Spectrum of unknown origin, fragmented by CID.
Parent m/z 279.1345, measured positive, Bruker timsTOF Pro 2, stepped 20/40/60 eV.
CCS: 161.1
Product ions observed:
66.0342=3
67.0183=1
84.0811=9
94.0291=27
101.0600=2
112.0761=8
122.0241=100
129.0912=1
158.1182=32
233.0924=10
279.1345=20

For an [M+H]+ ion, the uncharged species has mass 279.1345 - 1.0073 = 278.1272 Da.
Against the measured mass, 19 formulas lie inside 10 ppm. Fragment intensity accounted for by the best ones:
C14H18N2O4 +2.0 ppm, 100%
C11H19FN2O5 -2.1 ppm, 29%
C12H20F2N2OS +2.8 ppm, 30%
C9H19ClN6O2 +5.1 ppm, 34%
C8H19N6O3P +5.7 ppm, 48%
Best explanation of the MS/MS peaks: C14H18N2O4 (+2.0 ppm, RDBE 7).
Peak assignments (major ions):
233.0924 C12H13N2O3+, loss of ethanol (C2H6O)
158.1182 C8H16NO2+, loss of C6H3NO2
122.0241 C6H4NO2+, loss of C8H15NO2
112.0761 C6H10NO+, loss of C8H9NO3
94.0291 C5H4NO+, loss of C9H15NO3
84.0811 C5H10N+, loss of C9H9NO4; tetrahydropyridinium (piperidine type)
66.0342 C4H4N+, loss of C10H15NO4
Assign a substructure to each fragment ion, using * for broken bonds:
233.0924 *C(=O)C1CCCN(C(=O)c2cccnc2O)C1
158.1182 *N1CCCC(C(=O)OCC)C1
122.0241 *C(=O)c1cccnc1O
94.0291 *c1cccnc1O
Name: ethyl 1-(2-hydroxypyridine-3-carbonyl)piperidine-3-carboxylate; Formula: C14H18N2O4; SMILES: CCOC(=O)C1CCCN(C(=O)c2cccnc2O)C1
